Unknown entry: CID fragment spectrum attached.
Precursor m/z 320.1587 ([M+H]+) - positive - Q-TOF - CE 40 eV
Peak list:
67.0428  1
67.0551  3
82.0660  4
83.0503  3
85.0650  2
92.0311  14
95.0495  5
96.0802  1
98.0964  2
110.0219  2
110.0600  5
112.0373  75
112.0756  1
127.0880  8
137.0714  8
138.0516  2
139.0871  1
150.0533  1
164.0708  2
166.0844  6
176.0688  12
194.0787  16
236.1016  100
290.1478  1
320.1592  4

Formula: C14H20F3N3O2
Smiles: FC(F)(F)CN1CCC(c2nc(C3CCOCC3)no2)CC1
